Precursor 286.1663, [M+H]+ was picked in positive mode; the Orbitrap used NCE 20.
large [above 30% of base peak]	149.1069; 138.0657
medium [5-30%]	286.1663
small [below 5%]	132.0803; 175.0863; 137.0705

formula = C15H19N5O
fragments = 149.1069 C9H13N2+, 138.0657 C6H8N3O+
rdbe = 9
smiles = Cc1cc(NC(=O)N2CCCC2c2cccnc2)n(C)n1
